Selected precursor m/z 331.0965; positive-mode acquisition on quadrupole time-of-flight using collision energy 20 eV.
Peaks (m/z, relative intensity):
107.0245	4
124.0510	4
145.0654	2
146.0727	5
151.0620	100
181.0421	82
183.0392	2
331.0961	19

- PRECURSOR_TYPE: [M+H]+
- Proposed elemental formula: C16H15ClN4O2
- What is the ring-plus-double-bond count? 11
- Which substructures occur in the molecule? benzene ring, pyrimidine, aryl chloride
- Enter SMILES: Cc1noc2ncnc(NC3CCCOc4c(Cl)cccc43)c12
